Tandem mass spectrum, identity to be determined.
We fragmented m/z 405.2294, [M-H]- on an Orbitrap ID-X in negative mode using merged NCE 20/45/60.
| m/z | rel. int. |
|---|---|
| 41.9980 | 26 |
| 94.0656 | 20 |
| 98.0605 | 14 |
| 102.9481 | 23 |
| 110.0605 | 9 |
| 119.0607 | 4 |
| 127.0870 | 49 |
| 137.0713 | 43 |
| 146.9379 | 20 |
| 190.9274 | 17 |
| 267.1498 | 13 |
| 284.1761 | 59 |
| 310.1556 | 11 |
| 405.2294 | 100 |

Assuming [M-H]-, what neutral mass results? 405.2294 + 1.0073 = 406.2367 Da.
Only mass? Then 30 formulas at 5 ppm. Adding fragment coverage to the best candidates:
C24H30N4O2 -0.5 ppm, 80%
C14H28F2N10O2 +0.5 ppm, 80%
C15H32FN8O2P -0.8 ppm, 80%
C16H34N6O4S +1.1 ppm, 80%
C17H27FN10O +3.3 ppm, 80%
Tied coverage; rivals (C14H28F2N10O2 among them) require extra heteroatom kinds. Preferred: C24H30N4O2, -0.5 ppm, RDBE 12.
Sub-formulas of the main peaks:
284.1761 C17H22N3O-, loss of C7H7NO
267.1498 C17H19N2O-, loss of C7H10N2O
137.0713 C7H9N2O-, loss of C17H20N2O
127.0870 C6H11N2O-, loss of C18H18N2O
98.0605 C5H8NO-, loss of C19H21N3O
94.0656 C6H8N-, loss of C18H21N3O2
41.9980 CNO-, loss of C23H29N3O; cyanate
Substructure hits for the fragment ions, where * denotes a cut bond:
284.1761 *N1CCCC(C(=O)NCCc2c[nH]c3ccc(C)cc23)C1
267.1498 *CCCC(C*)C(=O)NCCc1c[nH]c2ccc(C)cc12
137.0713 *N(*)C(=O)c1[nH]c(C)cc1C
127.0870 *NC(=O)C1CCCN(*)C1
The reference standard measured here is 1-(3,5-DIMETHYL-1H-PYRROLE-2-CARBONYL)-N-[2-(5-METHYL-1H-INDOL-3-YL)ETHYL]PIPERIDINE-3-CARBOXAMIDE, C24H30N4O2, Cc1ccc2[nH]cc(CCNC(=O)C3CCCN(C(=O)c4[nH]c(C)cc4C)C3)c2c1.
